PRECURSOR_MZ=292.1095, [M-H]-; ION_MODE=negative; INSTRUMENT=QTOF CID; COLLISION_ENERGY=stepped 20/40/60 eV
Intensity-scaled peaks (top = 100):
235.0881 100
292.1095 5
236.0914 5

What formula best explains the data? C17H15N3O2
functional_groups: amide; benzene ring; pyrimidine
Any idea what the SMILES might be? CNC(=O)Cc1nc2ccc(-c3ccccc3)cc2c(=O)[nH]1
